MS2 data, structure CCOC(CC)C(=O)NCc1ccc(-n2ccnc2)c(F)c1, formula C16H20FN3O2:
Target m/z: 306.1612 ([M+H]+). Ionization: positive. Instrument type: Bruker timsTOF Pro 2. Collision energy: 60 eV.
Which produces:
108.037 9 [C7H5F+]
122.053 6
129.056 5
135.048 17 [C8H6FN+]
148.056 33
155.061 8
156.069 14
162.059 10 [C9H7FN2+]
175.067 13 [C10H8FN2+]
176.075 100 [C10H9FN2+]
190.078 18 [C10H9FN3+]
202.078 8 [C11H9FN3+]
